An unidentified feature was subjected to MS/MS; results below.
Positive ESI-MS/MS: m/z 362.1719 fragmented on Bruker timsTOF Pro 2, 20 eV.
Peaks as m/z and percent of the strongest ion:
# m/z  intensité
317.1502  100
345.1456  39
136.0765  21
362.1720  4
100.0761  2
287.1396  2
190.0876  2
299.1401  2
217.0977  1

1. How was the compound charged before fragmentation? [M+H]+
2. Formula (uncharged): C18H23N3O5
3. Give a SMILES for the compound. COc1ccccc1N1CC(C(=O)NC2(C(N)=O)CCOCC2)CC1=O
4. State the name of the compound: N-(4-carbamoyloxan-4-yl)-1-(2-methoxyphenyl)-5-oxopyrrolidine-3-carboxamide
